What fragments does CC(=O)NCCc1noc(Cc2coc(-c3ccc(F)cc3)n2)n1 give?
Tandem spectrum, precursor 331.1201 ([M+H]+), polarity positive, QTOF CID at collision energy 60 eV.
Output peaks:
121.0452, 100 | 123.0244, 42 | 86.0713, 37 "C3H8N3+" | 101.0388, 22 | 122.0443, 17 | 95.0291, 13 "C6H4F+" | 204.0456, 13 | 148.0563, 9 "C9H7FN+"
